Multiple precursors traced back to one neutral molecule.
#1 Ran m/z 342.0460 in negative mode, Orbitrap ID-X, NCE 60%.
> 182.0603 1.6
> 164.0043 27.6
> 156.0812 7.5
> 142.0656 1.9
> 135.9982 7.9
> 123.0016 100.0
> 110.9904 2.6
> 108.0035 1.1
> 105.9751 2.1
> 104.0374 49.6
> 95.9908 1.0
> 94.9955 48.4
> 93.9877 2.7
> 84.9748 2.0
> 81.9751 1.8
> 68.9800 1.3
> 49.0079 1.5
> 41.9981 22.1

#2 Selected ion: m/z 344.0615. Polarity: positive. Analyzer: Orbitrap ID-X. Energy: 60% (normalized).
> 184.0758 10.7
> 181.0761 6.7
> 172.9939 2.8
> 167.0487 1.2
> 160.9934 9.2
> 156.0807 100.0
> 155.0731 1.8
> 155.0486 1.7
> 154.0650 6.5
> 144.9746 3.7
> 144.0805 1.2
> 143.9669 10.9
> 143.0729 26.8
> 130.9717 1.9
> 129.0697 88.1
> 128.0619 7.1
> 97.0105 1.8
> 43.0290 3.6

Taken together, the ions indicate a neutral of 343.0533 from 342.0460 as [M-H]-; 343.0542 from 344.0615 as [M+H]+.
Determine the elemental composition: C17H14ClN3OS
Main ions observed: from the [M-H]- precursor, 156.0812 C11H10N-; 123.0016 C5H3N2S-; 94.9955 C5H3S-; 41.9981 CNO-
Please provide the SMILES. O=C(CNc1cccc2ccccc12)NN=Cc1ccc(Cl)s1
